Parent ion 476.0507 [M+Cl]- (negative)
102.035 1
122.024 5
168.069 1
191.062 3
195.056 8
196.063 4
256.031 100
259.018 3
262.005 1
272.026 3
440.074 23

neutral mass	441.0817
candidate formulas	C13H20F5N3O4S2 (-0.5 ppm), C21H19N3O4S2 (-0.9 ppm), C21H16F5NO2S (-2.0 ppm), C19H20ClNO9 (-3.1 ppm), C17H21ClN5O3PS (+4.9 ppm); 145 CHNOPSFCl formulas within 5 ppm
formula	C21H19N3O4S2
fragments	440.074 C21H18N3O4S2-
smiles	Cc1ccc(C)c(NS(=O)(=O)c2ccc(NC3=NS(=O)(=O)c4ccccc43)cc2)c1
instrument	Orbitrap ID-X, MSn scans merged into one pseudo-MS2
collision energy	merged NCE 15/20/40/60
